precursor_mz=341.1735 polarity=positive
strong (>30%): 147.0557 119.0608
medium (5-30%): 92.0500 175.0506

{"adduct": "[M+H]+", "formula": "C17H20N6O2", "fragments": "147.0557 C8H7N2O+; 119.0608 C7H7N2+; 92.0500 C6H6N+", "groups": "amide; benzene ring; piperidine; imidazole", "smiles": "Cn1c(=O)[nH]c2ccc(C(=O)N3CCC(Cn4cncn4)CC3)cc21", "instrument": "Bruker timsTOF Pro 2", "collision_energy": "60 eV", "ccs": "186.8"}
